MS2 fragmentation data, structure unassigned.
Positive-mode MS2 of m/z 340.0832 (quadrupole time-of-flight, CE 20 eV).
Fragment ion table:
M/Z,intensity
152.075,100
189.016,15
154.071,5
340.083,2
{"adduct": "[M+H]+", "formula": "C13H16F3NO4S", "name": "N-[2-(ethanesulfonyl)ethyl]-2-hydroxy-N-methyl-4-(trifluoromethyl)benzamide", "smiles": "CCS(=O)(=O)CCN(C)C(=O)c1ccc(C(F)(F)F)cc1O"}
